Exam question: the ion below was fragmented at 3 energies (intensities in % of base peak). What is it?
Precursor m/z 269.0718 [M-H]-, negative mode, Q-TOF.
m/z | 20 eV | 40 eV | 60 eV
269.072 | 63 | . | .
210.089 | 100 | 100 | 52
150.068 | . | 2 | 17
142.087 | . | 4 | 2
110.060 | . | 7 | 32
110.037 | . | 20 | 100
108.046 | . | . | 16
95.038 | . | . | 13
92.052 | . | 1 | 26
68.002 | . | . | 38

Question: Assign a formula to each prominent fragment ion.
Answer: 110.060 C6H8NO-, 108.046 C6H6NO-, 92.052 C6H6N-, 68.002 C2N2O-
Question: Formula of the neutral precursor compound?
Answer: C10H14N4O3S
Question: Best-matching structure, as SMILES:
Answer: COC(=O)C1(C)CCN(C(=O)Nc2nncs2)C1
